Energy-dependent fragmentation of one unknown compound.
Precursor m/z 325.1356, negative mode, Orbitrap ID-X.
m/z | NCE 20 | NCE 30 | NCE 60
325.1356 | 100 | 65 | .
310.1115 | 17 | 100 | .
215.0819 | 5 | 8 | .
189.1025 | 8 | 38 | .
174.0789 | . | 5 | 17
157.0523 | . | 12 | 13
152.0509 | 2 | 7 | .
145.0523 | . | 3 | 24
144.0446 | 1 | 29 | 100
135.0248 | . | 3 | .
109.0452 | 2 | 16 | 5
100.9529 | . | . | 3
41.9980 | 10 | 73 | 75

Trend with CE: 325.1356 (C19H18FN2O2-) dominant early, 144.0446 (C9H6NO-) dominant late.
1. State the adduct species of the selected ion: [M-H]-
2. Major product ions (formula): 310.1115 C18H15FN2O2-, 189.1025 C11H13N2O-, 174.0789 C10H10N2O-, 157.0523 C10H7NO-, 145.0523 C9H7NO-, 144.0446 C9H6NO-, 109.0452 C7H6F-, 41.9980 CNO-
3. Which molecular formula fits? C19H19FN2O2
4. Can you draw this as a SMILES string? COc1ccc2[nH]cc(CCNC(=O)Cc3ccc(F)cc3)c2c1
